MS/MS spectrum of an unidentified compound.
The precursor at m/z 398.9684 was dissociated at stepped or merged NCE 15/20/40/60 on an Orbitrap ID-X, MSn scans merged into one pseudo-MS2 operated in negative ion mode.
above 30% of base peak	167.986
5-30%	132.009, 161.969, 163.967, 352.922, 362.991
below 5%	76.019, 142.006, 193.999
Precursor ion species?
[M+Cl]-
PRECURSOR_FORMULA:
C14H9Cl3F3N2O2-
Annotate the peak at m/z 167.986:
C7H3ClNO2-
What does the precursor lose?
ClH (hydrogen chloride) to 362.991
Neutral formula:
C14H9Cl2F3N2O2
Compound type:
N-phenylureas
Structure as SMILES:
c1cc(Cl)cc(NC(=O)Nc2cc(C(F)(F)F)ccc2Cl)c1O
